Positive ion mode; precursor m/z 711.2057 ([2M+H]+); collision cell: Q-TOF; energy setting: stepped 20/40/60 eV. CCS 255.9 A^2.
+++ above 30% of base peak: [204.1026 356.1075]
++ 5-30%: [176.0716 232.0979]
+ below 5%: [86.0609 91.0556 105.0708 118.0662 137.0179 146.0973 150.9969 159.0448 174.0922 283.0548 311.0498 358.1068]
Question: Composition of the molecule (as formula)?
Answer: C18H17N3O3S
Question: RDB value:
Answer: 12
Question: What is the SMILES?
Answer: CCN1C(=O)COC(c2nc(-c3cccs3)no2)C1c1ccccc1
